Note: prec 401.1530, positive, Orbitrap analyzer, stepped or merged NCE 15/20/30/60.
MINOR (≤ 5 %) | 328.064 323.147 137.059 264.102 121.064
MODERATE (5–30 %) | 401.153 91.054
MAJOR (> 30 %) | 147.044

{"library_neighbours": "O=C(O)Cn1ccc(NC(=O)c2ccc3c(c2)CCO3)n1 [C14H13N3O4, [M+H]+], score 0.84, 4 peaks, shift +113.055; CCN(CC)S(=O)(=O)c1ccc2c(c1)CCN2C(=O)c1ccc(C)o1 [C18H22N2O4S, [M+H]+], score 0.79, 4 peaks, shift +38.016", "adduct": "[M+H]+", "neutral_mass": "400.1457", "formula": "C21H24N2O4S", "fragments": "328.064 C17H14NO4S+, 147.044 C9H7O2+, 91.054 C7H7+", "diagnostic_ions": "91.054 = benzyl/tropylium", "rdbe": "11", "smiles": "CCN(CC)S(=O)(=O)c1ccc2c(c1)CCN2C(=O)c1ccc2c(c1)CCO2"}
